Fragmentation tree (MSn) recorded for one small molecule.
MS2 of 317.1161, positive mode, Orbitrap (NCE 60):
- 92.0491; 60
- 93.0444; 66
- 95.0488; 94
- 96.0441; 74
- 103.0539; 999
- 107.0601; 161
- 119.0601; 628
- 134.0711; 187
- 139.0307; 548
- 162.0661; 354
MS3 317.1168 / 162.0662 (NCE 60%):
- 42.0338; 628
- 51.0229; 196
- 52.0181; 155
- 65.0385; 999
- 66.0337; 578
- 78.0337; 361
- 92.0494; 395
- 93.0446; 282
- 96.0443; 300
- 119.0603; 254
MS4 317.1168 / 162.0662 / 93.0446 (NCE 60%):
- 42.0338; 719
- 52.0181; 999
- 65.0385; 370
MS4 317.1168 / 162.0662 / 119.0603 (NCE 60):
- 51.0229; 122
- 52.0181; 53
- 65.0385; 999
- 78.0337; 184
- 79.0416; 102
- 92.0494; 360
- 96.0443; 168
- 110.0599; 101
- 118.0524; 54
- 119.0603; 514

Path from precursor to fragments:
C16H18ClN4O+, minus C8H10ClN gives C8H8N3O+, minus C3H3NO gives C5H5N2+
C16H18ClN4O+, minus C8H10ClN gives C8H8N3O+, minus CHNO gives C7H7N2+
{"adduct": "[M+H]+", "formula": "C16H17ClN4O", "smiles": "CC(NC(=O)N1CCc2nccnc2C1)c1cccc(Cl)c1"}
